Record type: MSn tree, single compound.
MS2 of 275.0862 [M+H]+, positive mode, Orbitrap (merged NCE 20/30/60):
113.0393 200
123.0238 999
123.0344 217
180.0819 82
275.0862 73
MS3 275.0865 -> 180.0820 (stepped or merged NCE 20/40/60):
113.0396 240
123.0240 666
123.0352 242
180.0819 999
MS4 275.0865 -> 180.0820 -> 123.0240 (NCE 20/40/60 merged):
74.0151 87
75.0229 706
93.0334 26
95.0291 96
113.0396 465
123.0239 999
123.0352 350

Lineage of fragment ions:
C11H16FN2O3S+ -(CH5NO2S)-> C10H11FNO+ -(C3H7N)-> C7H4FO+
Write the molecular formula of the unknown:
C11H15FN2O3S
Write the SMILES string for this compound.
CN(CCNS(C)(=O)=O)C(=O)c1ccc(F)cc1
